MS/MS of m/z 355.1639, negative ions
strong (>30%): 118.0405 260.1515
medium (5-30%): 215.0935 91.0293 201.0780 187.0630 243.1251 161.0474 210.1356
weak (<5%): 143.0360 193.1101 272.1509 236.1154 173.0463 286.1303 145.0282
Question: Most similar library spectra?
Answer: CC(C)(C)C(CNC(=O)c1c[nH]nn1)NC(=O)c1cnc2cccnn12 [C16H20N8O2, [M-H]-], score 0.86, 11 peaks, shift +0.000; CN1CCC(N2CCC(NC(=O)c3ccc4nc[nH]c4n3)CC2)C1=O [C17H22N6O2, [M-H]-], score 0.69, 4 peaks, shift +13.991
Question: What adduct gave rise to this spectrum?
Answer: [M-H]-
Question: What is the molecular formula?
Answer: C16H20N8O2
Question: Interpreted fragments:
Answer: 260.1515 C13H18N5O-, 215.0935 C11H11N4O-, 118.0405 C6H4N3-
Question: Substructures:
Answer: amide, imidazole
Question: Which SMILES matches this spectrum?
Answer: CC(C)C(CCNC(=O)c1c[nH]nn1)NC(=O)c1cnc2cccnn12
Question: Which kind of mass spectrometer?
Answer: Bruker timsTOF Pro 2
Question: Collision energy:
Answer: 40 eV
Question: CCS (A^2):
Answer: 183.1
